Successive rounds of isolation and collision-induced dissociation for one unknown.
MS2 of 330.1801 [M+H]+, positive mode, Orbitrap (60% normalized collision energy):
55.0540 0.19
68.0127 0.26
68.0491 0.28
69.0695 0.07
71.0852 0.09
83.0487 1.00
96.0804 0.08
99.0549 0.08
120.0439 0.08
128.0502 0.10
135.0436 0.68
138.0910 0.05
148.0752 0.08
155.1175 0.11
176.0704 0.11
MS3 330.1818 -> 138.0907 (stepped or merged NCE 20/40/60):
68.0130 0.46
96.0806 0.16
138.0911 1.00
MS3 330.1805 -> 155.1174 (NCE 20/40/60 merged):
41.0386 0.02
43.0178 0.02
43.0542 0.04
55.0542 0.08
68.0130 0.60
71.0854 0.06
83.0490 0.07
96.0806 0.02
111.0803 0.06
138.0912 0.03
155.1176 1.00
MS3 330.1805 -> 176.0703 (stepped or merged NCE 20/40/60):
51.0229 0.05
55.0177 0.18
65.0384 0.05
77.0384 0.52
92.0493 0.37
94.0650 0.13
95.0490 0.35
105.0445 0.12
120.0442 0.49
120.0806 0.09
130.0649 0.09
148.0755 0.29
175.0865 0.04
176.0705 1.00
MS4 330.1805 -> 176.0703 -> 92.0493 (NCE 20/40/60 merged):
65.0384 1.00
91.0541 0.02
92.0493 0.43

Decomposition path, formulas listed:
C18H24N3O3+ -(C10H12N2O2)-> C8H12NO+
C18H24N3O3+ -(C10H9NO2)-> C8H15N2O+
C18H24N3O3+ -(C8H14N2O)-> C10H10NO2+ -(C4H4O2)-> C6H6N+
Molecular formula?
C18H23N3O3
Proposed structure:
CC1(C)CC(=O)CC(=NNC(=O)CCC(=O)Nc2ccccc2)C1
